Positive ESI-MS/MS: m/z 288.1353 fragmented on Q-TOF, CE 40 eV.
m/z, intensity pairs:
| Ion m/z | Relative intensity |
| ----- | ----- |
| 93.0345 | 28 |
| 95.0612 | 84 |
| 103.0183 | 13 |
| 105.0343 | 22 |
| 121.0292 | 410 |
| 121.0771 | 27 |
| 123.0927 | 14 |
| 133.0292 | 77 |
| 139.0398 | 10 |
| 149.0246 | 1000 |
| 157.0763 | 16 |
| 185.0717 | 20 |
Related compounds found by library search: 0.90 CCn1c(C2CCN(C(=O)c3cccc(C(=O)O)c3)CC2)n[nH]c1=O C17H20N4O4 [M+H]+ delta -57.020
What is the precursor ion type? [M+H]+
Formula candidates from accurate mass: C12H18FN3O4 (-0.4 ppm), C7H19ClFN7O2 (+2.6 ppm), C15H17N3O3 (+3.6 ppm), C9H19F2N3O5 (-4.4 ppm); 28 CHNOPSFCl formulas within 10 ppm
What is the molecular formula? C15H17N3O3
Fragmentation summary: 149.0246 C8H5O3+, 121.0292 C7H5O2+, 95.0612 C5H7N2+
Name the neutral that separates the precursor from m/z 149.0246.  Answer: C7H13N3
Substructure-indicative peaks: 105.0343 = benzoyl
Assigned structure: c1cc(C(=O)O)cc(C(=O)NCCCc2cnn(C)c2)c1
